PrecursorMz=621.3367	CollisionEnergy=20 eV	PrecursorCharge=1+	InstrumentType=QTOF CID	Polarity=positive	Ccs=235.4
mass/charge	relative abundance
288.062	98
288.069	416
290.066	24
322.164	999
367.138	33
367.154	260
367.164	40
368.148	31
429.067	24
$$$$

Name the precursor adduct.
[2M+Na]+
Formula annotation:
C15H25NO5
Double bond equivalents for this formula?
4
